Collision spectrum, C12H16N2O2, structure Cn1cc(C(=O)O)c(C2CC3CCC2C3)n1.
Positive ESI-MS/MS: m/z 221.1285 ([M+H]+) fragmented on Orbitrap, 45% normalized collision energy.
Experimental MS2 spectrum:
DOMINANT (> 30 %): 221.129 [C12H17N2O2+],95.085 [C7H11+],67.054 [C5H7+]
INTERMEDIATE (5–30 %): 185.107 [C12H13N2+],175.123 [C11H15N2+],139.050 [C6H7N2O2+],135.055 [C7H7N2O+],93.070 [C7H9+],83.060 [C4H7N2+],55.054 [C4H7+]
MINOR (≤ 5 %): 203.118 [C12H15N2O+],170.084 [C11H10N2+],165.066 [C8H9N2O2+],161.071 [C9H9N2O+],147.091 [C9H11N2+],144.081 [C10H10N+],133.076 [C8H9N2+],127.050 [C5H7N2O2+],123.055 [C6H7N2O+],81.070 [C6H9+]
